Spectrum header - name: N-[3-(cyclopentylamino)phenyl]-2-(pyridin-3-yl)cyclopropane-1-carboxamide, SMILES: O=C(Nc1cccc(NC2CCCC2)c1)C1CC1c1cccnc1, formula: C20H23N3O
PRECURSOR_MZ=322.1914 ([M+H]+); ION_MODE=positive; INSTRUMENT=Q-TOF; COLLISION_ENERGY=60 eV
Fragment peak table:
strong (>30%): 118.065 [C8H8N+] 109.076 [C6H9N2+] 92.050 [C6H6N+] 91.054 [C7H7+] 117.058 [C8H7N+]
medium (5-30%): 146.060 [C9H8NO+] 128.050 [C9H6N+] 108.069 [C6H8N2+]
Ion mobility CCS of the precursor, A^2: 185.3
